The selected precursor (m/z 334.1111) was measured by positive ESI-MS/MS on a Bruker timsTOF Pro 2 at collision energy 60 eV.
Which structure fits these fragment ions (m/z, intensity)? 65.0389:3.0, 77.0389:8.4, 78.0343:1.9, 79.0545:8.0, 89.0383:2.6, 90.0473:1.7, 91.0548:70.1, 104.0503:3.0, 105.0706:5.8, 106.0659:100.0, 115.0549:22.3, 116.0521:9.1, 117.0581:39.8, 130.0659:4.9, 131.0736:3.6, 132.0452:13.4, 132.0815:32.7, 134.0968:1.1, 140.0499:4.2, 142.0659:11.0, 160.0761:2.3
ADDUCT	[M+H]+
NEUTRAL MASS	333.1035
PRECURSOR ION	C17H20NO4S+
FRAGMENTS	132.0815 C9H10N+; 132.0452 C8H6NO+; 117.0581 C8H7N+; 106.0659 C7H8N+; 91.0548 C7H7+
DIAGNOSTIC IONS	91.0548 = benzyl/tropylium; 77.0389 = phenyl
FORMULA	C17H19NO4S
RDBE	9
GROUPS	amide; methoxy; benzene ring
SMILES	COC(C)C(=O)Nc1ccccc1CS(=O)(=O)c1ccccc1
NAME	N-{2-[(benzenesulfonyl)methyl]phenyl}-2-methoxypropanamide
